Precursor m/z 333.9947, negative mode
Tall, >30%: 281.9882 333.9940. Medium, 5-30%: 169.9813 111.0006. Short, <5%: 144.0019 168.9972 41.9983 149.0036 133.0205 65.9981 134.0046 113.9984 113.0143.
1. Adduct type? [M-H]-
2. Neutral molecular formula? C15H8Cl2FN3O
3. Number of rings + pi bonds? 12
4. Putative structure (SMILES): N#CC(=NNc1ccc(F)c(Cl)c1)C(=O)c1ccc(Cl)cc1
5. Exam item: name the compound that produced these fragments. SC99
6. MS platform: Orbitrap ID-X, MSn scans merged into one pseudo-MS2
7. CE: stepped or merged NCE 20/30/40/60
